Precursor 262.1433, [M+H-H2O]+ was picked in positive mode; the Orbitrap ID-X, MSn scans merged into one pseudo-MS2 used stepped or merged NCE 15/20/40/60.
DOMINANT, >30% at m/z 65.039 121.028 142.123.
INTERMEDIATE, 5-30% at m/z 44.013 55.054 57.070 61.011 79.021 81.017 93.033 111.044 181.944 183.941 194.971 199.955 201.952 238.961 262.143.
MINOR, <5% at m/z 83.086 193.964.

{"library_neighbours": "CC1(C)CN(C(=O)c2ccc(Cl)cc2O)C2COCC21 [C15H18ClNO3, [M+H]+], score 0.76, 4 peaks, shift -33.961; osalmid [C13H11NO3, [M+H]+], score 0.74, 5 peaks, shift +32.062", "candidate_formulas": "C13H23F2NOS (-0.9 ppm), C15H21NO4 (-1.7 ppm), C9H22N5O3P (+2.0 ppm); 7 CHNOPSFCl formulas within 5 ppm", "formula": "C15H21NO4", "precursor_ion": "C15H20NO3+", "fragments": "142.123 C8H16NO+, 121.028 C7H5O2+, 65.039 C5H5+", "diagnostic_ions": "57.070 = butyl cation", "smiles": "O=C(O)CCCCCCCNC(=O)c1ccccc1O", "name": "Salcaprozic acid"}
